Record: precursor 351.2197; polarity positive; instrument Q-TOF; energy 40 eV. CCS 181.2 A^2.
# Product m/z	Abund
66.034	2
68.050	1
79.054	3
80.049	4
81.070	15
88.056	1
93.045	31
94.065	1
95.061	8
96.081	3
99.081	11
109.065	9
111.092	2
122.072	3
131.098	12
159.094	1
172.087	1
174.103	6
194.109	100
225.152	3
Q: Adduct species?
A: [M+H]+
Q: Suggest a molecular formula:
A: C18H27FN4O2
Q: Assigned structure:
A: CN(CC1CC(F)CN1Cc1cncnc1)C(=O)C1(O)CCCCC1
